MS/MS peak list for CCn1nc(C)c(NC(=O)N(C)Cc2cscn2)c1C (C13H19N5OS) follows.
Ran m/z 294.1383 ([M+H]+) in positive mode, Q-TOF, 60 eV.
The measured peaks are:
98.0064,100 C4H4NS+; 138.0664,58 C6H8N3O+; 70.9957,31; 95.0608,18 C5H7N2+; 69.0454,17 C3H5N2+
166.0979,14 C8H12N3O+; 121.0402,13 C6H5N2O+; 96.0684,11 C5H8N2+; 123.0433,10; 110.0719,8 C5H8N3+
97.0402,5; 136.0512,4 C6H6N3O+
Ion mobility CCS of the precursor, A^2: 169.4
